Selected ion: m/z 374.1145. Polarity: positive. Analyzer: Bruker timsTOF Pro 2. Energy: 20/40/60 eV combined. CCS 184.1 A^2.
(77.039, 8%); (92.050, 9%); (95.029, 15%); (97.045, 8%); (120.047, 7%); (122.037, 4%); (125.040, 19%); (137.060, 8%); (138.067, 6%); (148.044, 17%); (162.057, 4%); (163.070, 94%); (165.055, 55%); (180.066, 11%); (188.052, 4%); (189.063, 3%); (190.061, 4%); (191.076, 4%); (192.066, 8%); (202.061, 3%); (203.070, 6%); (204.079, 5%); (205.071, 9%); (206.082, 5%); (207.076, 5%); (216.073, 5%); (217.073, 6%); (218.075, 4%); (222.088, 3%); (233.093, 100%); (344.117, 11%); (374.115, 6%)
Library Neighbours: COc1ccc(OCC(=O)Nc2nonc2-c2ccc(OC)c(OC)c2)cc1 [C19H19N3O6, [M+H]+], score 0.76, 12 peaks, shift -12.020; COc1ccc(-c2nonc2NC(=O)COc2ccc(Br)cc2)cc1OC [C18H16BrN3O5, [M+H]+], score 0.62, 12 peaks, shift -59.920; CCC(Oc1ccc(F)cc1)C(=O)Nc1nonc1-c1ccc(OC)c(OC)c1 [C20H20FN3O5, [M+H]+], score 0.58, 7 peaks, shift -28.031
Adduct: [M+H]+
Neutral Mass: 373.1074
Formula: C18H16FN3O5
Smiles: COc1ccc(-c2nonc2NC(=O)COc2ccc(F)cc2)cc1OC
